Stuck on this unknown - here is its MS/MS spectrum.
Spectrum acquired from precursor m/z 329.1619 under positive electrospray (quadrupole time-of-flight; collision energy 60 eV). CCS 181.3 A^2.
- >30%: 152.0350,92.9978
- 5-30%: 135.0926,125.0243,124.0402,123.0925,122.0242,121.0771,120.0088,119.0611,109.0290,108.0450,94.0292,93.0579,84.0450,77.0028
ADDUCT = [M+H]+
FORMULA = C17H20N4O3
RDBE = 10
GROUPS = amide, methoxy, aniline nitrogen, pyridine, piperazine
SMILES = COc1cc(=O)[nH]cc1C(=O)N1CCN(c2cnccc2C)CC1
